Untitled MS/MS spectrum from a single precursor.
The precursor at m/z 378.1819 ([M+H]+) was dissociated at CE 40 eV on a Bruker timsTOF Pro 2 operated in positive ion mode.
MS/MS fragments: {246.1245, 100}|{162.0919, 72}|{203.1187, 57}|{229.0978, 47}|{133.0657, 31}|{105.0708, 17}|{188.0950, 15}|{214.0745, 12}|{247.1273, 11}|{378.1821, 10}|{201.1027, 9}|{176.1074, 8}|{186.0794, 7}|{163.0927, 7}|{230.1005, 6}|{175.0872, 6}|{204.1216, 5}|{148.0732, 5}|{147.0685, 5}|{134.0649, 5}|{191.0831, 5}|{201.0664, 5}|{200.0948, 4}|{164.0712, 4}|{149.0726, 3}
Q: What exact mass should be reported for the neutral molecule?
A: 377.1739
Q: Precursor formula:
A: C22H24N3O3+
Q: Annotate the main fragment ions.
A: 246.1245 C13H16N3O2+, 203.1187 C12H15N2O+, 162.0919 C10H12NO+
Q: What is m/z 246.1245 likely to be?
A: C13H16N3O2+
Q: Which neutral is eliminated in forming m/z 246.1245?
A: C9H8O
Q: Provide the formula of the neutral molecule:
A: C22H23N3O3
Q: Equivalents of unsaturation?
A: 13
Q: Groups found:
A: amide, methoxy, benzene ring, pyrazole
Q: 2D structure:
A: CCc1c(C(=O)NC2CCOc3ccccc32)cnn1-c1ccc(OC)cc1
